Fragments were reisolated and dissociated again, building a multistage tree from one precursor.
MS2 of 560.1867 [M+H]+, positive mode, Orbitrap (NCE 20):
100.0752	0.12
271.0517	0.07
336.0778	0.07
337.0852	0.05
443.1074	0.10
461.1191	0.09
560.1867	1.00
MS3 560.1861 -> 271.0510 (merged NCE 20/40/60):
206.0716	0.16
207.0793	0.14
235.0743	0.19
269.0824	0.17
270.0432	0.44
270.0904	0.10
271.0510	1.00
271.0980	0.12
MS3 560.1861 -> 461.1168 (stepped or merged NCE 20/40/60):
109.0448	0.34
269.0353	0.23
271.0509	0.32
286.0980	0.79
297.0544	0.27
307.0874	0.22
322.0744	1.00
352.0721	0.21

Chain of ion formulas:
C30H28ClFN5O3+ -(C2H10FNO2)-> C28H18ClN4O+
- Based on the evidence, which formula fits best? C30H27ClFN5O3
- What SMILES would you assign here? N(c1ccc(OCc2cccc(F)c2)c(Cl)c1)c1ncnc2ccc(C(C#CC)=NOCC3COCCN3)cc12
- Annotated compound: Epertinib
